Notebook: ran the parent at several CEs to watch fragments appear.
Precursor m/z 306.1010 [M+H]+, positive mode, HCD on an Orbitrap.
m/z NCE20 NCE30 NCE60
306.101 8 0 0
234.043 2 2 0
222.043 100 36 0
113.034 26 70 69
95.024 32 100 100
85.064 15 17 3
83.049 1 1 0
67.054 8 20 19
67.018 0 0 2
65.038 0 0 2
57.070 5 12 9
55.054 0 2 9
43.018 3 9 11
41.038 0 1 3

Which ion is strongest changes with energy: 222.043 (C10H9ClN3O+) at the low end, 95.024 (C4H3N2O+) at the high end.
{"formula": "C15H16ClN3O2", "smiles": "O=C(Nc1cccc(Cl)c1)c1ccnn1C1CCOCC1"}
